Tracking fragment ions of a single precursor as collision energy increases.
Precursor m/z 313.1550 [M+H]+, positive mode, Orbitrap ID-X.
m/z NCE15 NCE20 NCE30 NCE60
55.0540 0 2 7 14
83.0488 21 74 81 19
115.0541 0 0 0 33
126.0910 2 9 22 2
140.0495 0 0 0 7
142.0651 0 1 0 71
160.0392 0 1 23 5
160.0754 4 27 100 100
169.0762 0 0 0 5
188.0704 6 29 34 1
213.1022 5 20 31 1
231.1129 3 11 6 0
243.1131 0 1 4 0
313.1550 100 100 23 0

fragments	231.1129 C13H15N2O2+; 213.1022 C13H13N2O+; 142.0651 C10H8N+; 126.0910 C7H12NO+; 83.0488 C5H7O+; 55.0540 C4H7+
formula	C18H20N2O3
smiles	Cc1cc(C(=O)N2CCOCC23CCOC3)nc2ccccc12
